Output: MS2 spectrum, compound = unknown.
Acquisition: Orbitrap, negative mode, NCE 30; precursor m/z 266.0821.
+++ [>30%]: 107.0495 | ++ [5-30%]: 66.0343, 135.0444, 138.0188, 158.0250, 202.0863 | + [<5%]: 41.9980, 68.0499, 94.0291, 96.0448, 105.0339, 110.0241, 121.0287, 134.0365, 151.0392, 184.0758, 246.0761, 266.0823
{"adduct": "[M-H]-", "formula": "C13H14FNO4", "smiles": "O=C(O)C1CC(F)CN1C(=O)OCc1ccccc1"}
